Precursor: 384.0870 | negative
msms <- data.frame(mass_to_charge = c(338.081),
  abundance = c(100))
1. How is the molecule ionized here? [M+HCOO]-
2. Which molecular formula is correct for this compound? C14H17N3O5S
3. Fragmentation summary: 338.081 C14H16N3O5S-
4. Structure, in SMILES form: CN(C)S(=O)(=O)c1ccc(C(=O)NC2CCC(=O)NC2=O)cc1
5. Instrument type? Orbitrap ID-X
6. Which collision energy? NCE 20%
